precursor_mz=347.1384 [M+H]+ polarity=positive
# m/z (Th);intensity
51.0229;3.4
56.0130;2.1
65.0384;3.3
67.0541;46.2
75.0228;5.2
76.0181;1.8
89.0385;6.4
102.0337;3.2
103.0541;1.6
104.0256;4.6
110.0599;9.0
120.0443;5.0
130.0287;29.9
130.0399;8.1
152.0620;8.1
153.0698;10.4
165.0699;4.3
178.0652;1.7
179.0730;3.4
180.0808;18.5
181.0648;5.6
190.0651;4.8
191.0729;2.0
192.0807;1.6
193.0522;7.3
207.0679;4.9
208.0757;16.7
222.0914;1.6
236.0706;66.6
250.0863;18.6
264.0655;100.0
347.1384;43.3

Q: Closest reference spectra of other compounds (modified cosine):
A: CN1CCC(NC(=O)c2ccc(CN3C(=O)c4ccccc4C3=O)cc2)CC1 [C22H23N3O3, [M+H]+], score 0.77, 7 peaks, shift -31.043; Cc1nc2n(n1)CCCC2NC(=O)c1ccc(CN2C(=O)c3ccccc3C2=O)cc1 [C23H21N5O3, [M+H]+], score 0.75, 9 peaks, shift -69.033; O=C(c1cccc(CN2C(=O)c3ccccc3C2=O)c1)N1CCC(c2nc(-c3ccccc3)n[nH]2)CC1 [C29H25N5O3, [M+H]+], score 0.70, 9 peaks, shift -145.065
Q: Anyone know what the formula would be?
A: C21H18N2O3
Q: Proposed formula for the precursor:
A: C21H19N2O3+
Q: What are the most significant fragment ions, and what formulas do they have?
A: 264.0655 C16H10NO3+, 250.0863 C16H12NO2+, 236.0706 C15H10NO2+, 208.0757 C14H10NO+, 180.0808 C13H10N+, 130.0287 C8H4NO+, 110.0599 C6H8NO+, 67.0541 C5H7+
Q: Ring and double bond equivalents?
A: 14
Q: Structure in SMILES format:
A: Cc1cc(N2C(=O)c3ccccc3C2=O)ccc1C(=O)N1CC=CCC1
Q: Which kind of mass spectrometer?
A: Orbitrap ID-X, MSn scans merged into one pseudo-MS2
Q: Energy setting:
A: NCE 20/40/45/60 merged
